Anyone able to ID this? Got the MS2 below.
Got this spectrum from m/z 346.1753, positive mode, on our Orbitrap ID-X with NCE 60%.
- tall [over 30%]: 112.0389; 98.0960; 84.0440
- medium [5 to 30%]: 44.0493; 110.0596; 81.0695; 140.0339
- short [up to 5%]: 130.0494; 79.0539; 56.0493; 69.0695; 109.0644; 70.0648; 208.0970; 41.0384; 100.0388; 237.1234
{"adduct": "[M+H]+", "diagnostic_ions": "70.0648 = pyrrolinium (proline/pyrrolidine immonium)", "formula": "C18H23N3O4", "rdbe": "9", "smiles": "Cc1cc(OCC2CCCN(C(=O)CN3C(=O)CCC3=O)C2)ccn1"}
